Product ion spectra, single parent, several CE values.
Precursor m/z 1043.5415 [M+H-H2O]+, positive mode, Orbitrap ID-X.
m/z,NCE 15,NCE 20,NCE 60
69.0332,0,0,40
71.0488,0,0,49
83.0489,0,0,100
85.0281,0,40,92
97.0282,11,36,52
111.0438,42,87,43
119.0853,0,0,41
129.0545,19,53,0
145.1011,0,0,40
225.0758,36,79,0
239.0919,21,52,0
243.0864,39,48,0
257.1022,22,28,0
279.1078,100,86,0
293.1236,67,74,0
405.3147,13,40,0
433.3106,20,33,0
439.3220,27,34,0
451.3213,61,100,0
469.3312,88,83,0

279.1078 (C11H19O8+) rules the low-energy spectrum, and 83.0489 (C5H7O+) rules the high-energy one.
{"fragments": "469.3312 C30H45O4+, 451.3213 C30H43O3+, 439.3220 C29H43O3+, 293.1236 C12H21O8+, 279.1078 C11H19O8+, 243.0864 C11H15O6+, 129.0545 C6H9O3+, 111.0438 C6H7O2+", "formula": "C52H84O22", "smiles": "O1CC(O)C(O)C(OC2OC(C)C(OC3OCC(O)C(OC4OC(C)C(O)C(O)C4O)C3O)C(O)C2O)C1OC(=O)C12CCC(C)(C)CC1C1=CCC3C4(C)CC(O)C(O)C(C)(CO)C4C(O)CC3(C)C1(C)CC2"}
